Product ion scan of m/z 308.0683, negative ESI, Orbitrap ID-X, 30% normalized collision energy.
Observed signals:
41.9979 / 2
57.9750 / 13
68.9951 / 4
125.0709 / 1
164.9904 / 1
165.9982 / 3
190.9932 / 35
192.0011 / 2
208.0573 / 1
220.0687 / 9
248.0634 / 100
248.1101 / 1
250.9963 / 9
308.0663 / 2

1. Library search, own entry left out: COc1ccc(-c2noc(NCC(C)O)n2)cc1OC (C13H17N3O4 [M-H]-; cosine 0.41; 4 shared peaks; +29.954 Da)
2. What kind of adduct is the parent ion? [M-H]-
3. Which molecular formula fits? C11H14F3N3O2S
4. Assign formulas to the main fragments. 68.9951 CF3-
5. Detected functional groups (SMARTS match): amide; lactam; thioether; trifluoromethyl
6. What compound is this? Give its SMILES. CC(C)(C)C(=O)NC1(C(F)(F)F)N=C2SCCN2C1=O
7. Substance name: 2,2-dimethyl-N-[5-oxo-6-(trifluoromethyl)-2,3,5,6-tetrahydroimidazo[2,1-b][1,3]thiazol-6-yl]propanamide
